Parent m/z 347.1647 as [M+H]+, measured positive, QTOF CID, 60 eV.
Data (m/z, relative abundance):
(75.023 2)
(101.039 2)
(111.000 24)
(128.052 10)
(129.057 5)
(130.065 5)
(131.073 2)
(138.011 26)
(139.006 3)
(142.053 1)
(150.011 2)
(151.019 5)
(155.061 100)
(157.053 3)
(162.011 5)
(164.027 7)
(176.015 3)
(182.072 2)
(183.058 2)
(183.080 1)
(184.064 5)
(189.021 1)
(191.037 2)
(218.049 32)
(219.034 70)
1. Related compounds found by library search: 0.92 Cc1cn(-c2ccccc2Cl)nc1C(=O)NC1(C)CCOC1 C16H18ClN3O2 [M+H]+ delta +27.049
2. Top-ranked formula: C18H23ClN4O
3. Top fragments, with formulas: 219.034 C11H8ClN2O+; 218.049 C11H9ClN3+; 155.061 C10H7N2+
4. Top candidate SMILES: C1C(C(C)C)NCCN1C(=O)c1nn(-c2ccccc2Cl)cc1C
